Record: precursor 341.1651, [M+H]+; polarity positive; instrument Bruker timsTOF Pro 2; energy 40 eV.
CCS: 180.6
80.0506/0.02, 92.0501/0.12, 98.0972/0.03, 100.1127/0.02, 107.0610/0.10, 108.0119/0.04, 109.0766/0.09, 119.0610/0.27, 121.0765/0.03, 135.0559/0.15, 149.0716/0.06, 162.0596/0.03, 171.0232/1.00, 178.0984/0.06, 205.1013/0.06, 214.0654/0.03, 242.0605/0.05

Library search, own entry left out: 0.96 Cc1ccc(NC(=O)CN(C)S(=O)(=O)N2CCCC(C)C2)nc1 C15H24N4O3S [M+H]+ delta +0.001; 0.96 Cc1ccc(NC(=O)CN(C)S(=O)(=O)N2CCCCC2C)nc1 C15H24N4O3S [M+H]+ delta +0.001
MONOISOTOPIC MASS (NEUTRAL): 340.1569
Possible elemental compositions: C12H25FN4O4S (-0.7 ppm), C13H18F2N8O (+1.9 ppm), C15H24N4O3S (+2.7 ppm), C14H27Cl2FN4 (-5.5 ppm), C15H27ClF2N2S (+7.8 ppm); 46 CHNOPSFCl formulas within 10 ppm
From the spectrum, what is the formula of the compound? C15H24N4O3S
What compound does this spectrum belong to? 2-{methyl[(3-methylpiperidin-1-yl)sulfonyl]amino}-N-(6-methylpyridin-2-yl)acetamide
Top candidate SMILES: Cc1cccc(NC(=O)CN(C)S(=O)(=O)N2CCCC(C)C2)n1
